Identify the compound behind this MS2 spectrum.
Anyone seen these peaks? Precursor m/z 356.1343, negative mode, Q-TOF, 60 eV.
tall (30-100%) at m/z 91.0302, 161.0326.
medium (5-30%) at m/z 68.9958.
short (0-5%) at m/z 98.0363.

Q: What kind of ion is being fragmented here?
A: [M-H]-
Q: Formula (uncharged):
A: C15H18F3N5O2
Q: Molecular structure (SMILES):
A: Cn1c(C2CC(O)C(CNc3cccc(C(F)(F)F)n3)C2)n[nH]c1=O
